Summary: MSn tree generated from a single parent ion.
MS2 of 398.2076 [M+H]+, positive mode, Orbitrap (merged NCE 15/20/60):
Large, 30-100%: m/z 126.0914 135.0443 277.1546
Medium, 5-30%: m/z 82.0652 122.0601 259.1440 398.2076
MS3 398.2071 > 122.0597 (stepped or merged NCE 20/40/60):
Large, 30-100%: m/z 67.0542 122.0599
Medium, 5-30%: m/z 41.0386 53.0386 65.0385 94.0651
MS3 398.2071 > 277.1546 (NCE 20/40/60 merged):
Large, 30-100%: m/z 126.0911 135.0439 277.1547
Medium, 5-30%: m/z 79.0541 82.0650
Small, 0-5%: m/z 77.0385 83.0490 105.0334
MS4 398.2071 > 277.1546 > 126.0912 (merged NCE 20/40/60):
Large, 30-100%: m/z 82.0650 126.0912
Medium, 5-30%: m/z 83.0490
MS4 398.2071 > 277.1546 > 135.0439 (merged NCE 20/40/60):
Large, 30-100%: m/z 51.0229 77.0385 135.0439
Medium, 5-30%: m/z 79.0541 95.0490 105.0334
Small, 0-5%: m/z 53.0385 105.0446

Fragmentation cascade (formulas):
C22H28N3O4+ -(C15H20N2O3)-> C7H8NO+
C22H28N3O4+ -(C7H7NO)-> C15H21N2O3+ -(C8H9NO2)-> C7H12NO+
C22H28N3O4+ -(C7H7NO)-> C15H21N2O3+ -(C7H14N2O)-> C8H7O2+
Question: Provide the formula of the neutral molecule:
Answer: C22H27N3O4
Question: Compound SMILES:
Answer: Cc1cc(C)c(C(=O)N2CCC(CC(=O)NCc3ccc4c(c3)OCO4)CC2)[nH]1
Question: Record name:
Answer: N-[(2H-1,3-BENZODIOXOL-5-YL)METHYL]-2-[1-(3,5-DIMETHYL-1H-PYRROLE-2-CARBONYL)PIPERIDIN-4-YL]ACETAMIDE
